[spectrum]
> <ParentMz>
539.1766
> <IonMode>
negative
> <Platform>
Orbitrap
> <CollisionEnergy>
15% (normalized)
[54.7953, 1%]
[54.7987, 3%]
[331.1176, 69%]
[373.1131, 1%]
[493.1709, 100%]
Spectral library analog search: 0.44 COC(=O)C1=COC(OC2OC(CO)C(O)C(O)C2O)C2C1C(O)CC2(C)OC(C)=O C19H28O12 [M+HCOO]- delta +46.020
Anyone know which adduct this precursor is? [M+HCOO]-
Neutral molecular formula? C24H30O11
Peak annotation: 493.1709 C24H29O11-, 331.1176 C18H19O6-
Class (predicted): Lipids and lipid-like molecules > Prenol lipids
Inferred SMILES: CC1C(=O)CC2C(C(=O)OCCc3ccc(O)cc3)=COC(OC3OC(CO)C(O)C(O)C3O)C12
Identified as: Syringopicroside
From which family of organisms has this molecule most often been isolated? Oleaceae
